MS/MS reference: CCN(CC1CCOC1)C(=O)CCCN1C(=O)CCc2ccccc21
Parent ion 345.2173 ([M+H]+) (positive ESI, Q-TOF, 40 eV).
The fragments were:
Moderate (5-30%): 170.0968 [C12H12N+]; 132.0810 [C9H10N+]; 148.0761 [C9H10NO+]; 174.0916 [C11H12NO+]; 171.1037; 172.1118 [C12H14N+]; 130.1226 [C7H16NO+]; 114.0913 [C6H12NO+] | Intense (above 30% of base peak): 188.1075 [C12H14NO+]; 216.1023 [C13H14NO2+]; 198.1495 [C11H20NO2+]; 160.0760 [C10H10NO+]
